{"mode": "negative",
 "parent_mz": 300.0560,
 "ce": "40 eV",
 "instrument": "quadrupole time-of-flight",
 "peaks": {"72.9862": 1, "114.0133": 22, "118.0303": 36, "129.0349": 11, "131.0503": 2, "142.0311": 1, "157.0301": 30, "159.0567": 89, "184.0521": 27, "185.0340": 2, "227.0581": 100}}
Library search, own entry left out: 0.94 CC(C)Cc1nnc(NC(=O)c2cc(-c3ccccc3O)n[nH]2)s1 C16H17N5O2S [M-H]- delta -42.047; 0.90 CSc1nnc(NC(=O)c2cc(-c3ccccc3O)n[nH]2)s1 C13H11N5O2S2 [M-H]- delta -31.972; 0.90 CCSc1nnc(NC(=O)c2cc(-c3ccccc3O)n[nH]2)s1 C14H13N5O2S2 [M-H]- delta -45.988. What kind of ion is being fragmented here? [M-H]-. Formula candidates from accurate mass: C13H11N5O2S (-0.2 ppm), C10H15ClF3N3S (+1.8 ppm), C9H13F2NO8 (+7.8 ppm); 48 CHNOPSFCl formulas within 10 ppm. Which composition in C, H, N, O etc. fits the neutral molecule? C13H11N5O2S. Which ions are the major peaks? 184.0521 C10H6N3O-; 159.0567 C9H7N2O-; 114.0133 C3H4N3S-. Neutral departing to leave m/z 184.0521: C3H4N2OS. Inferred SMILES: Cc1nnc(NC(=O)c2cc(-c3ccccc3O)n[nH]2)s1.
